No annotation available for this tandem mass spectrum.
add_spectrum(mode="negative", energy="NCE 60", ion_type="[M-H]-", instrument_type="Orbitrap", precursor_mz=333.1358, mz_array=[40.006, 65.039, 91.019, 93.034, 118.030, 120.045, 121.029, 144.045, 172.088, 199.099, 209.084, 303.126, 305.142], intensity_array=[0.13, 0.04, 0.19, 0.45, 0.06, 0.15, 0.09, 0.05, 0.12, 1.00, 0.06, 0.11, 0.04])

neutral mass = 334.1430
precursor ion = C19H17N4O2-
formula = C19H18N4O2
rdbe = 13
name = N-[(2H-1,3-BENZODIOXOL-5-YL)METHYL]-6-METHYL-3-(4-METHYLPHENYL)-1,2,4-TRIAZIN-5-AMINE
smiles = C1Oc2ccc(CNc3nc(-c4ccc(C)cc4)nnc3C)cc2O1
